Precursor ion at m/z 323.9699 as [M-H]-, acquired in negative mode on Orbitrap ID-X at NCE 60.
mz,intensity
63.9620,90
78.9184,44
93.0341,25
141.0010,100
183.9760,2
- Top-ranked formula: C13H12BrNO2S
- What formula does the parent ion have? C13H11BrNO2S-
- Can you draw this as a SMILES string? c1(C)cc(Br)ccc1NS(=O)(=O)c1ccccc1
